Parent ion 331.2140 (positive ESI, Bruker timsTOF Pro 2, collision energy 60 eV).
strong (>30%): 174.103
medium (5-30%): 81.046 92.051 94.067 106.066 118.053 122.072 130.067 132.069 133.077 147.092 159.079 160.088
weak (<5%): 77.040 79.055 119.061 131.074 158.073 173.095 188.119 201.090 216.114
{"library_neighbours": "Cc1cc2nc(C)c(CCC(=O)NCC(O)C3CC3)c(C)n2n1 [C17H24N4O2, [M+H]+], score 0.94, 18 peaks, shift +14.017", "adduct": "[M+H]+", "candidate_formulas": "C15H27FN4O3 (0.0 ppm), C17H31ClN2O2 (-2.1 ppm), C18H26N4O2 (+3.5 ppm), C18H34OS2 (+4.9 ppm), C13H26F4N4O (+7.4 ppm); 19 CHNOPSFCl formulas within 10 ppm", "formula": "C18H26N4O2", "groups": "amide, morpholine, pyrazole, pyrimidine", "smiles": "CCC1CN(C(=O)CCc2c(C)nc3cc(C)nn3c2C)CCO1"}
